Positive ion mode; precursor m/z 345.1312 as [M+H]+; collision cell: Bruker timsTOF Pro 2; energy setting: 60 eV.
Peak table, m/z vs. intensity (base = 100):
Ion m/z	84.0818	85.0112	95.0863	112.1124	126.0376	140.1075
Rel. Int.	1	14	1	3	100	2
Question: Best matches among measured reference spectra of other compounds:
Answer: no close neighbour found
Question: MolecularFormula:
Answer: C15H24N2O3S2
Question: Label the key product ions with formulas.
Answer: 126.0376 C6H8NS+; 112.1124 C7H14N+
Question: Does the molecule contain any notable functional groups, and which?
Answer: amide; sulfone; thiazole; long alkyl chain
Question: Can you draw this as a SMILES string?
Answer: C1CCCCCN(C(=O)Cc2sc(CS(C)(=O)=O)nc2C)C1
